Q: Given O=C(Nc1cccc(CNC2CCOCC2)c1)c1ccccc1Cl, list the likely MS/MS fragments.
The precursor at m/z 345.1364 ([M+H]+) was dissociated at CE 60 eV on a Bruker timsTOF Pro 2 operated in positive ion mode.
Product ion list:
77.039 24 C6H5+
104.050 18 C7H6N+
111.000 36 C6H4Cl+
132.045 100 C8H6NO+
138.995 91 C7H4ClO+
165.071 22
208.076 16 C14H10NO+
